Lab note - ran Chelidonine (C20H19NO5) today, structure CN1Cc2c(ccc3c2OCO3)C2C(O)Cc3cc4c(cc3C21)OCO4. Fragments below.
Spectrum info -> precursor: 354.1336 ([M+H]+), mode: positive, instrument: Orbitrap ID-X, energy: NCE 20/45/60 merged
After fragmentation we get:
135.044 : 18 C8H7O2+, 189.070 : 30, 217.065 : 31 C16H9O+, 247.076 : 67 C17H11O2+, 275.070 : 100 C18H11O3+, 305.081 : 26 C19H13O4+, 323.092 : 21 C19H15O5+, 354.134 : 69 C20H20NO5+
